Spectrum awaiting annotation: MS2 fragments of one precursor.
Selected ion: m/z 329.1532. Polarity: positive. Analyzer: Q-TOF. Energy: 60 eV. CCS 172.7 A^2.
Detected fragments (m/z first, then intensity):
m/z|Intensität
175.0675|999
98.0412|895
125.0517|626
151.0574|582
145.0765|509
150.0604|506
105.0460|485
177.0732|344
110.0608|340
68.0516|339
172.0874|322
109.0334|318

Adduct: [M+H]+
Formula: C16H17FN6O
Smiles: c1cc(NCc2c(C)noc2C)cc(-n2nnnc2C2CC2)c1F
Name: 3-(5-cyclopropyl-1H-1,2,3,4-tetrazol-1-yl)-N-[(3,5-dimethyl-1,2-oxazol-4-yl)methyl]-4-fluoroaniline
